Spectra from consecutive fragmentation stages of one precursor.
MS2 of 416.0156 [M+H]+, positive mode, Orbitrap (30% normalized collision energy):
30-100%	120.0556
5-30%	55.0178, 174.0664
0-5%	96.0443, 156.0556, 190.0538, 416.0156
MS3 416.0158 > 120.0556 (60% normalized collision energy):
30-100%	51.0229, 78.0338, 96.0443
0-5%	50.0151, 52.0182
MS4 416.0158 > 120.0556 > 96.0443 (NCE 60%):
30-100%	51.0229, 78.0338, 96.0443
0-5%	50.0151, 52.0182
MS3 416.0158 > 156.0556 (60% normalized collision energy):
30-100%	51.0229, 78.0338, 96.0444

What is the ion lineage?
C17H12BrFN5O2+ -(C11H6BrFN2O2)-> C6H6N3+
C17H12BrFN5O2+ -(C8H6BrFN2O2)-> C9H6N3+
Formula: C17H11BrFN5O2
Smiles: Fc1ccc(Br)cc1-c1noc(CCc2nc(-c3ccccn3)no2)n1
